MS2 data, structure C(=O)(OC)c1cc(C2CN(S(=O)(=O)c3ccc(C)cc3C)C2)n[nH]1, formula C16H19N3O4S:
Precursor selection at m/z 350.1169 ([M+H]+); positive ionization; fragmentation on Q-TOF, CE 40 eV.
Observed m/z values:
#m/z,Rel. Int.,ion
77.039,0.08,C6H5+
79.055,0.10,
94.053,0.06,C5H6N2+
103.055,0.08,C8H7+
105.070,1.00,C8H9+
120.056,0.03,C6H6N3+
121.040,0.27,C6H5N2O+
133.040,0.12,C7H5N2O+
148.051,0.06,C7H6N3O+
169.032,0.09,C8H9O2S+
212.013,0.04,
318.091,0.11,C15H16N3O3S+
